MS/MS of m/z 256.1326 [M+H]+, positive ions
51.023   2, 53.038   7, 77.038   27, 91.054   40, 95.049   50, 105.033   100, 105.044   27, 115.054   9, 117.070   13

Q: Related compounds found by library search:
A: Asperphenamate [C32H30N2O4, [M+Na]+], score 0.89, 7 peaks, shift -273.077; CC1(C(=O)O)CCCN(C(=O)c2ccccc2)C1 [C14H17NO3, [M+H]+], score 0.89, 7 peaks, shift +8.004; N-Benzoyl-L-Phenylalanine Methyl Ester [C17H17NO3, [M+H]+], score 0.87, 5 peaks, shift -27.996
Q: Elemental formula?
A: C16H17NO2
Q: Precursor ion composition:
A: C16H18NO2+
Q: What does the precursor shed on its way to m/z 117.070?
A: C7H9NO2
Q: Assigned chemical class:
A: Benzenoids > Benzene and substituted derivatives > Phenethylamines
Q: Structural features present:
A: amide, alcohol, benzene ring
Q: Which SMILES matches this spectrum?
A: O=C(NC(CO)Cc1ccccc1)c1ccccc1
Q: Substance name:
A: N-benzoylphenylalaninol
Q: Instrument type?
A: Orbitrap ID-X
Q: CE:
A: NCE 60%
